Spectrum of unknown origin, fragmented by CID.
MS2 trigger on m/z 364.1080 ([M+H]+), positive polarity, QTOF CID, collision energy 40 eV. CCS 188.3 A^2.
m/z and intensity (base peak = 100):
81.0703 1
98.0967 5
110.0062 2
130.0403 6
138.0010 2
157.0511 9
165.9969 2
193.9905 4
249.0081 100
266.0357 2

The [M+H]+ assignment implies a neutral mass of 364.1080 - 1.0073 = 363.1007 Da.
At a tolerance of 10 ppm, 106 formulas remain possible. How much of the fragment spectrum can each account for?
C14H15FN7O2P -0.5 ppm, 97%
C15H15ClFN7O -0.9 ppm, 99%
C15H17N5O4S +1.6 ppm, 100%
C10H12F3N9O3 -2.2 ppm, 97%
C13H22N3O5PS -2.9 ppm, 100%
Rather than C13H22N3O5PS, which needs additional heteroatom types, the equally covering C15H17N5O4S is selected (+1.6 ppm, RDBE 10).
Sub-formulas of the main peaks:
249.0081 C9H5N4O3S+, loss of C6H13NO
193.9905 C8H4NO3S+, loss of C7H14N4O
157.0511 C8H5N4+, loss of C7H13NO4S
98.0967 C6H12N+, loss of C9H6N4O4S
So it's O=C(NC1CCCCC1O)c1ccc2c(c1)S(=O)(=O)Nc1ncnn1-2, which fits C15H17N5O4S.
